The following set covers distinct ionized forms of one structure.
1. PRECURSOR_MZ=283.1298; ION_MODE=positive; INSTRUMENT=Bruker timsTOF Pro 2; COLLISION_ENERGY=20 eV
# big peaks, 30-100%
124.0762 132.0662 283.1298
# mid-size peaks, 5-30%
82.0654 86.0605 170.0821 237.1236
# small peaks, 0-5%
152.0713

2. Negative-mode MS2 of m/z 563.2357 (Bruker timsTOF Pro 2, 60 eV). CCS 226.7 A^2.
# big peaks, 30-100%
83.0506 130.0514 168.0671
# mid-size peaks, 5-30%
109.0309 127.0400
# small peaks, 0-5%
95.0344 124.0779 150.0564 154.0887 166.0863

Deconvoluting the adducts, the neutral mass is 282.1225 from 283.1298 as [M+H]+, 282.1215 from 563.2357 as [2M-H]-.
- Elemental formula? C13H18N2O5
- Fragment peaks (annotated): from the [M+H]+ precursor, 237.1236 C12H17N2O3+, 170.0821 C8H12NO3+, 132.0662 C5H10NO3+, 124.0762 C7H10NO+, 86.0605 C4H8NO+
- Putative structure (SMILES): c1(C)onc(C)c1C(C)C(=O)N1CCOCC1C(=O)O
